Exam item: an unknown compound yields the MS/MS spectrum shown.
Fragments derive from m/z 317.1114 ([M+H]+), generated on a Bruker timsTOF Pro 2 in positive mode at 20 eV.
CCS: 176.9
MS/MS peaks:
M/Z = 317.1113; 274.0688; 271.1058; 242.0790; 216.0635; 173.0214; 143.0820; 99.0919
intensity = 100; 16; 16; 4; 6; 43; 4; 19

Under [M+H]+, neutral M equals 317.1114 - 1.0073 = 316.1041 Da.
Accurate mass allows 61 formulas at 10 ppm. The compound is C14H15F3N2O3 (+2.0 ppm, 7 rings plus double bonds).
Explaining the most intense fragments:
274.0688 C12H11F3NO3+, loss of C2H5N
271.1058 C13H14F3N2O+, loss of formic acid (or H2O + CO) (CH2O2)
242.0790 C12H11F3NO+, loss of glycine (C2H5NO2)
216.0635 C10H9F3NO+, loss of C4H7NO2
173.0214 C8H4F3O+, loss of C6H12N2O2
143.0820 C6H11N2O2+, loss of C8H5F3O
99.0919 C5H11N2+, loss of C9H5F3O3
For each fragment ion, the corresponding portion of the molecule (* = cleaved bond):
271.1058 *CN1CCN(C(=O)c2cccc(C(F)(F)F)c2)CC1
242.0790 *CCN(CC*)C(=O)c1cccc(C(F)(F)F)c1
173.0214 *C(=O)c1cccc(C(F)(F)F)c1
143.0820 *N1CCN(CC(=O)O)CC1
Everything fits O=C(O)CN1CCN(C(=O)c2cccc(C(F)(F)F)c2)CC1, a C14H15F3N2O3 molecule.
